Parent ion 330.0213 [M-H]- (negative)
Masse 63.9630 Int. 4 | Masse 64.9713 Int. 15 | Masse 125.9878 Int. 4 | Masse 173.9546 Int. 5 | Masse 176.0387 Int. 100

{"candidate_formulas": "C13H14ClNO5S (+1.4 ppm), C13H15FNO2PS2 (+6.0 ppm), C8H12ClF2N5O3S (-9.6 ppm); 94 CHNOPSFCl formulas within 10 ppm", "formula": "C13H14ClNO5S", "rdbe": "7", "smiles": "C12COCC1CN(S(=O)(=O)c1cc(Cl)cc(C(=O)O)c1)C2", "instrument": "Bruker timsTOF Pro 2", "collision_energy": "40 eV", "ccs": "171.9"}
